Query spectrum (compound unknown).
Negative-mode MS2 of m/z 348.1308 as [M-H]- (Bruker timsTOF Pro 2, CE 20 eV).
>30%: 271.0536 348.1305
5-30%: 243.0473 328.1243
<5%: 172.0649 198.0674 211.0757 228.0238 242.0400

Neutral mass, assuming [M-H]-: 348.1308 + 1.0073 = 349.1381 Da.
Formula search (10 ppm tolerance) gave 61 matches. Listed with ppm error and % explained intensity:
C11H15F4N9 -1.7 ppm, 98%
C10H19F4N5O4 +2.2 ppm, 98%
C16H20FN5OS +2.3 ppm, 100%
C11H20F5N5S +6.1 ppm, 100%
In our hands C16H20FN5OS and C11H20F5N5S covered the product ions equally; we went with C16H20FN5OS (+2.3 ppm, RDBE 9).
Observed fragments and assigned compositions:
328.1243 C16H18N5OS-, loss of hydrogen fluoride (FH)
271.0536 C12H9N5OS-, loss of C4H10F
Possible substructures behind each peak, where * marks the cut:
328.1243 *c1ccc(-n2nnnc2C2CC2)cc1NC(=O)CSC(C)(C)C
271.0536 *SCC(=O)Nc1cc(-n2nnnc2C2CC2)ccc1*
Formula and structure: C16H20FN5OS; n1nc(C2CC2)n(-c2ccc(F)c(NC(=O)CSC(C)(C)C)c2)n1
